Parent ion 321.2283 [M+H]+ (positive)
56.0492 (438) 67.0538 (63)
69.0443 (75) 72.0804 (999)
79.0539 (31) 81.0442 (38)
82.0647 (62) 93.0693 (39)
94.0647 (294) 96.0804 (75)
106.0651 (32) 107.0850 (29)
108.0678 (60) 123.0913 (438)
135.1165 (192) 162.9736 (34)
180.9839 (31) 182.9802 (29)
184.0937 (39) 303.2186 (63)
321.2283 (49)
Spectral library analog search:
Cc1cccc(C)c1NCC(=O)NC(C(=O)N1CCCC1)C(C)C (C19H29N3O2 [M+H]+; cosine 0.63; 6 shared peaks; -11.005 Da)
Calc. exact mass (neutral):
320.2212
Formulas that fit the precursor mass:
C17H28N4O2 (-0.6 ppm), C17H36OS2 (+0.8 ppm), C16H32O6 (+3.5 ppm); 7 CHNOPSFCl formulas within 5 ppm
Identify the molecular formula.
C17H28N4O2
Peak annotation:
94.0647 C6H8N+; 72.0804 C4H10N+; 56.0492 C3H6N+
Propose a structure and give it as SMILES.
C1CCC(CCCC(=O)N2CC(n3cc(C(C)O)nn3)C2)CC1
Instrument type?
Orbitrap ID-X
Collision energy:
NCE 30
